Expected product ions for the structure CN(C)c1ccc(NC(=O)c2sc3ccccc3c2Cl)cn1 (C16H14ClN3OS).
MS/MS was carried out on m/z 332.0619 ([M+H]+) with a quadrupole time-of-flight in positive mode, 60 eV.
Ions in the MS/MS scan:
- Abundant (above 30% of base peak): 194.9669 [C9H4ClOS+]; 166.9722 [C8H4ClS+]
- Less abundant (5-30%): 123.0000; 122.0718 [C6H8N3+]; 121.0399 [C6H5N2O+]; 132.0032 [C8H4S+]; 95.0608 [C5H7N2+]
- Low abundance (below 5%): 110.0842; 149.0590 [C7H7N3O+]; 96.0447; 120.0324
Collision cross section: 178.5
